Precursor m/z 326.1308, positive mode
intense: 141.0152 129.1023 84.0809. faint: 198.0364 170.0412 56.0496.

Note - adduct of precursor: [M+H]+. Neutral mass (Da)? 325.1238. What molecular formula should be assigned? C15H17F2N3O3. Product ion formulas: 141.0152 C7H3F2O+; 129.1023 C6H13N2O+; 84.0809 C5H10N+. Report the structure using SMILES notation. O=C(CNC(=O)c1ccc(F)c(F)c1)NC1CCCCNC1=O. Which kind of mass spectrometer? Orbitrap ID-X. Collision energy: merged NCE 15/20/60.
